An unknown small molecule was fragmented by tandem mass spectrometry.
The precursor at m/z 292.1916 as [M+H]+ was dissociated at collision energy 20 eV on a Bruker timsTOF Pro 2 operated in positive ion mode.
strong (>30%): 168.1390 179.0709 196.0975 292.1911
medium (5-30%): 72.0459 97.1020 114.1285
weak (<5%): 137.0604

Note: [M+H]+ assumed; M = 292.1916 - 1.0073 = 291.1843 Da.
Of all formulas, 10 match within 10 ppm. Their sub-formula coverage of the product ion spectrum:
C10H25N7OS +0.7 ppm, 31%
C17H25NO3 +3.0 ppm, 92%
C15H27F2NS +3.8 ppm, 71%
C12H26ClN5O +6.0 ppm, 32%
The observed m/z 168.1390 matches C10H18NO+, which is contained in C17H25NO3 and absent from C15H27F2NS.
C17H25NO3 explains the most fragment signal, so it is taken as the formula (+3.0 ppm, 6 rings plus double bonds).
Interpretation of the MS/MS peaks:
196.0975 C10H14NO3+, loss of C7H12
179.0709 C10H11O3+, loss of C7H15N
168.1390 C10H18NO+, loss of C7H8O2
114.1285 C7H16N+, loss of C10H10O3
97.1020 C7H13+, loss of C10H13NO3
72.0459 C3H6NO+, loss of C14H20O2
Final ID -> C1CCCC(C)C1NC(=O)CCOc1ccccc1OC | C17H25NO3
